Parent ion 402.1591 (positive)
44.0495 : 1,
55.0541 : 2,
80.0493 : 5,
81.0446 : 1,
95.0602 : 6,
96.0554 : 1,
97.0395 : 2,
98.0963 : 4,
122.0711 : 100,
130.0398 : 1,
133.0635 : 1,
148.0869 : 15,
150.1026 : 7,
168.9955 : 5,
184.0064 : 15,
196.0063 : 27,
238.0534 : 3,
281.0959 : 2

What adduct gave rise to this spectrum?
[M+H]+
What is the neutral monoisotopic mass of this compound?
401.1522
Proposed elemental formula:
C19H23N5O3S
Looking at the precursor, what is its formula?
C19H24N5O3S+
Can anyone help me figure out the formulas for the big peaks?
196.0063 C8H6NO3S+; 184.0064 C7H6NO3S+; 122.0711 C6H8N3+
Enter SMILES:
O=C1c2ccccc2S(=O)(=O)N1CCCCN1CCN(c2ncccn2)CC1
Name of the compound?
Ipsapirone
Instrument:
Orbitrap ID-X
CE:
NCE 60
